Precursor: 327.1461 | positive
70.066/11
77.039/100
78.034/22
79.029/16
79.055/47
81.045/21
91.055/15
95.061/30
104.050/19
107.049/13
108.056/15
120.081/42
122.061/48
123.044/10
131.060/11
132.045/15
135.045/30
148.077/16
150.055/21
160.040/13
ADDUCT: [M+H]+
CANDIDATE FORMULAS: C10H18N10OS (+0.8 ppm), C17H18N4O3 (+2.9 ppm), C9H19F5N4O3 (+3.3 ppm), C15H15FN8 (-4.7 ppm), C17H18F4N2 (-5.5 ppm); 44 CHNOPSFCl formulas within 10 ppm
FORMULA: C17H18N4O3
FRAGMENTS: 135.045 C8H7O2+, 122.061 C7H8NO+, 120.081 C8H10N+, 79.055 C6H7+, 77.039 C6H5+
GROUPS: carboxylic acid; amide; benzene ring; pyrrolidine
SMILES: Cc1cc(NC(=O)c2ccc(N3CCCC3)nn2)ccc1C(=O)O
INSTRUMENT: Bruker timsTOF Pro 2
COLLISION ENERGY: 60 eV
CCS: 188.7
